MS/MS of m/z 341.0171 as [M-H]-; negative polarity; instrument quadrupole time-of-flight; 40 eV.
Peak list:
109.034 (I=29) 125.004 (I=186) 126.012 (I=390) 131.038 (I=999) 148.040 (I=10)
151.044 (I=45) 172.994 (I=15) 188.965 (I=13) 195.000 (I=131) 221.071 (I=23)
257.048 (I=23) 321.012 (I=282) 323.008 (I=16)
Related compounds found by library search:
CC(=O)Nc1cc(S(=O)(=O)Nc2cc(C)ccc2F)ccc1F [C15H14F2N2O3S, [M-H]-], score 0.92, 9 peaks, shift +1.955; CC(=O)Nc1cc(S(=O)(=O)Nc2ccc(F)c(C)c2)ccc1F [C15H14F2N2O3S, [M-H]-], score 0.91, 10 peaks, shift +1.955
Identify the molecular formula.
C14H12ClFN2O3S
Q: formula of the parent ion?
C14H11ClFN2O3S-
Which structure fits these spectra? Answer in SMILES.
c1c(Cl)cccc1NS(=O)(=O)c1ccc(F)c(NC(C)=O)c1
Identify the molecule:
N-{5-[(3-chlorophenyl)sulfamoyl]-2-fluorophenyl}acetamide
